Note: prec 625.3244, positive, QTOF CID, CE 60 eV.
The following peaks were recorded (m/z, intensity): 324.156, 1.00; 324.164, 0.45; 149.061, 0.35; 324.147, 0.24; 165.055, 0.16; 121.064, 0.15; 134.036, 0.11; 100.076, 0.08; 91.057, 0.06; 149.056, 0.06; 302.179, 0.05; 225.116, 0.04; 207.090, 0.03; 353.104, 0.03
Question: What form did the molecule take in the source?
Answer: [2M+Na]+
Question: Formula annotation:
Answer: C18H23NO3
Question: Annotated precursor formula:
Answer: C36H46N2NaO6+
Question: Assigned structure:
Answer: c1(CNC(=O)CC2CC3CCC2C3)ccc(C(=O)OC)cc1
Question: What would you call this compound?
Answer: methyl 4-[(2-{bicyclo[2.2.1]heptan-2-yl}acetamido)methyl]benzoate
